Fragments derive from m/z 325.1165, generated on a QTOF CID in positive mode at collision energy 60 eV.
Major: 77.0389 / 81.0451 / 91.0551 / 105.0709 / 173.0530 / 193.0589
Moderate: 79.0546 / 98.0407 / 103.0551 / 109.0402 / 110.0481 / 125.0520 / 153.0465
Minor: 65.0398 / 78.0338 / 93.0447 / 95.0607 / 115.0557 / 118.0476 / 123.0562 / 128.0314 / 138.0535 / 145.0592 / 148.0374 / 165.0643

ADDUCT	[M+H]+
FORMULA	C16H15F3N2O2
SMILES	O=C(CCc1ccccc1)Nc1cccn(CC(F)(F)F)c1=O
